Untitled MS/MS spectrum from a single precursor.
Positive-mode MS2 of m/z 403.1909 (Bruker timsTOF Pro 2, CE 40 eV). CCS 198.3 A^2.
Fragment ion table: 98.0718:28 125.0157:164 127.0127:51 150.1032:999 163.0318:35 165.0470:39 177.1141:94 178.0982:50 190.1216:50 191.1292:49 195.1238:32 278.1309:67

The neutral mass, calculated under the [M+H]+ assumption, is 403.1909 - 1.0073 = 402.1836 Da.
Of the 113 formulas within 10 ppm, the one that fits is C21H27ClN4O2 (+3.4 ppm, RDBE 10).
Given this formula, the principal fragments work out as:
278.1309 C16H21ClNO+, loss of C5H7N3O
190.1216 C12H16NO+, loss of C9H12ClN3O
177.1141 C9H13N4+, loss of C12H15ClO2
150.1032 C8H12N3+, loss of C13H16ClNO2
125.0157 C7H6Cl+, loss of C14H22N4O2; chlorobenzyl
Possible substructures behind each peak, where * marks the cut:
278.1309 *CCCC(*)NCC1(c2ccccc2Cl)CCOCC1
190.1216 *NCC1(c2ccccc2*)CCOCC1
Candidate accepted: Cn1ccc(N2CCCC(NCC3(c4ccccc4Cl)CCOCC3)C2=O)n1, C21H27ClN4O2.
